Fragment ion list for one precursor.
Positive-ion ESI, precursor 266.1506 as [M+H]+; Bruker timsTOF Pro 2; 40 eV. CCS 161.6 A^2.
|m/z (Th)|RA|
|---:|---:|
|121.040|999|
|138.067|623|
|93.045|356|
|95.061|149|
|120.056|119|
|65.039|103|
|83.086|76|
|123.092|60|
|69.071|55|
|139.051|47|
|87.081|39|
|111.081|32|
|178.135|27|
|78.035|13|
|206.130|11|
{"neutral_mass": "265.1426", "precursor_ion": "C13H20N3O3+", "fragments": "138.067 C6H8N3O+; 121.040 C6H5N2O+; 120.056 C6H6N3+; 95.061 C5H7N2+; 93.045 C5H5N2+; 83.086 C6H11+; 69.071 C5H9+; 65.039 C5H5+", "formula": "C13H19N3O3", "rdbe": "6", "groups": "carboxylic acid; amide", "smiles": "CCC(CC)(CC(=O)O)NC(=O)c1ccc(C)nn1"}
